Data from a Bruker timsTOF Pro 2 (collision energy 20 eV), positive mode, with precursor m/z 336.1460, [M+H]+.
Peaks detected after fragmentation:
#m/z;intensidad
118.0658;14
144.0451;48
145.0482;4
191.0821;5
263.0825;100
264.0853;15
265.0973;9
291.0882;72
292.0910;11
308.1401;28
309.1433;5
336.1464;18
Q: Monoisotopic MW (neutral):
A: 335.1382
Q: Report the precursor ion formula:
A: C18H18N5O2+
Q: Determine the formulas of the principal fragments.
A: 291.0882 C16H11N4O2+, 265.0973 C16H13N2O2+, 191.0821 C10H11N2O2+, 144.0451 C9H6NO+, 118.0658 C8H8N+
Q: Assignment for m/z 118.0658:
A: C8H8N+
Q: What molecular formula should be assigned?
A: C18H17N5O2
Q: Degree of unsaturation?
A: 13
Q: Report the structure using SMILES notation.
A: CCNC(=O)c1cccc(NC(=O)c2ccc(-n3ccnn3)cc2)c1
